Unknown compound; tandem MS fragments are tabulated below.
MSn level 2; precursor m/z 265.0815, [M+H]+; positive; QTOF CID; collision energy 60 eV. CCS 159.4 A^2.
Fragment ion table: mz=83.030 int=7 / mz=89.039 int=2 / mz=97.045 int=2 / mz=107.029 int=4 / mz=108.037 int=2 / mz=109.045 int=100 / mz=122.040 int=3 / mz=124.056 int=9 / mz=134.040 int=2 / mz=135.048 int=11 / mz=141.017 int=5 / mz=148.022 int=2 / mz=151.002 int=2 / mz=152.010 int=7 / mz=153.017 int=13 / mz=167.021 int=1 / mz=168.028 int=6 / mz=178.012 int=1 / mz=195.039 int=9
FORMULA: C13H13FN2OS
NAME: N-[4-(4-fluorophenyl)-1,3-thiazol-2-yl]-2-methylpropanamide
SMILES: CC(C)C(=O)Nc1nc(-c2ccc(F)cc2)cs1
